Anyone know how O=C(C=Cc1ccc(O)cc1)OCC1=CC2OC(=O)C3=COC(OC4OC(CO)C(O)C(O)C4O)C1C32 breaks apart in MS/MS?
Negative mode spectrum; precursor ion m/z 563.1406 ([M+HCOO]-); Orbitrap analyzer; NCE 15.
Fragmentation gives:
large (over 30%) at m/z 517.1328 [C25H25O12-].
medium (5 to 30%) at m/z 147.0446 [C9H7O2-] 191.0339 [C10H7O4-] 269.0443 [C15H9O5-] 163.0392 [C9H7O3-].
